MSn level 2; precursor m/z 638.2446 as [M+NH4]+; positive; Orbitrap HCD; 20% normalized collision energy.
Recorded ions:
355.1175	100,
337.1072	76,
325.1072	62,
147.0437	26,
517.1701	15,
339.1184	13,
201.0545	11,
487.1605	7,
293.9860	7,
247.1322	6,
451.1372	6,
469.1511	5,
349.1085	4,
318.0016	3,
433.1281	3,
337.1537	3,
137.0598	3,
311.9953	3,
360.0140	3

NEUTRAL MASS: 620.2105
PRECURSOR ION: C30H40NO14+
FORMULA: C30H36O14
GROUPS: carboxylic acid, ester, phenol, alcohol, methoxy, glycoside, benzene ring
SMILES: COc1cc(C2Oc3c(OC)cc(C=CC(=O)OCC4OC(OC(C)(C)C(=O)O)C(O)C(O)C4O)cc3C2CO)ccc1O
